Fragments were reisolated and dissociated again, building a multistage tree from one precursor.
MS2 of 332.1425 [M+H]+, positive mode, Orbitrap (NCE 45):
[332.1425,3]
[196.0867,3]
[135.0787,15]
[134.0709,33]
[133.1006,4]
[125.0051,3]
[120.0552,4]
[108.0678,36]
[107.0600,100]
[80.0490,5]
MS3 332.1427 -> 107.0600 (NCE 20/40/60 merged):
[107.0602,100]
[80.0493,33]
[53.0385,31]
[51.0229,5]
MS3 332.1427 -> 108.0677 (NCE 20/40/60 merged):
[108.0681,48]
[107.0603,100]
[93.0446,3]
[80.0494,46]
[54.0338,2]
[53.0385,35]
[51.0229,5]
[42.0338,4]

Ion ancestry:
C17H22N3O2S+ -(C11H15NO2S)-> C6H7N2+
C17H22N3O2S+ -(C11H14NO2S)-> C6H8N2+
Formula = C17H21N3O2S
Smiles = Cc1cc(C)c(C)c(S(=O)(=O)N2CCc3ncncc3C2)c1C
